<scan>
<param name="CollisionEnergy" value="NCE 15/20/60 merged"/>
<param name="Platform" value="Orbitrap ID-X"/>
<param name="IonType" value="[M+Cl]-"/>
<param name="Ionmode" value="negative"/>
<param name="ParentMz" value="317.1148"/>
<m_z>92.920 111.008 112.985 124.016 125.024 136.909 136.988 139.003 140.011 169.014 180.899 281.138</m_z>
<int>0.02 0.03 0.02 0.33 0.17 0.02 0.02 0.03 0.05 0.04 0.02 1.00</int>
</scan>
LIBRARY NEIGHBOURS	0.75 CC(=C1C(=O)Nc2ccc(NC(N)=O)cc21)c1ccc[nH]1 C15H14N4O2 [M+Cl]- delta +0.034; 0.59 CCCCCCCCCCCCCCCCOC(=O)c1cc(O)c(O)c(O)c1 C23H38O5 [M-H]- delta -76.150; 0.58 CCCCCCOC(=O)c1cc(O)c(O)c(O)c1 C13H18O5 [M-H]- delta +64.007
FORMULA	C15H22O5
PRECURSOR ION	C15H22ClO5-
FRAGMENTS	281.138 C15H21O5-; 169.014 C7H5O5-; 140.011 C6H4O4-; 139.003 C6H3O4-; 125.024 C6H5O3-; 124.016 C6H4O3-
NEUTRAL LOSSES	ClH (hydrogen chloride) to 281.138
DIAGNOSTIC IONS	169.014 = gallate
SMILES	CCCCCCCCOC(=O)c1cc(O)c(O)c(O)c1
NAME	Octyl gallate
